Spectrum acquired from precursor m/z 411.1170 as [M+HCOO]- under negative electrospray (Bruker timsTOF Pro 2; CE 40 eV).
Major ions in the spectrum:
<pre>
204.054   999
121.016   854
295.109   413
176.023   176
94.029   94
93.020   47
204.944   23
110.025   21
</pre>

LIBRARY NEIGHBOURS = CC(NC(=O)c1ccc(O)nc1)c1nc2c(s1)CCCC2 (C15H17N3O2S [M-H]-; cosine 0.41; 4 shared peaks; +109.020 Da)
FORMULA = C18H17F3N2O3
PRECURSOR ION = C19H18F3N2O5-
NAME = 1-[6-(benzyloxy)pyridine-3-carbonyl]-3-(trifluoromethyl)pyrrolidin-3-ol
SMILES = O=C(c1ccc(OCc2ccccc2)nc1)N1CCC(O)(C(F)(F)F)C1
